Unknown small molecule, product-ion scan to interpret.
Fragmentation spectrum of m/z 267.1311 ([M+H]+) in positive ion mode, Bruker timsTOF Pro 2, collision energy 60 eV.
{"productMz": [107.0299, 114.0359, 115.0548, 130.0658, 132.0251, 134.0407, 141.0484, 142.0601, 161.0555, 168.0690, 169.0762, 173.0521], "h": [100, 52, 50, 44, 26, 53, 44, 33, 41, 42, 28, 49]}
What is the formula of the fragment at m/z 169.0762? C11H9N2+. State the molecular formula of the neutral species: C14H16F2N2O. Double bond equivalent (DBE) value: 7. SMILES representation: CC1CN(c2cccc(C(F)F)c2C#N)CCCO1.
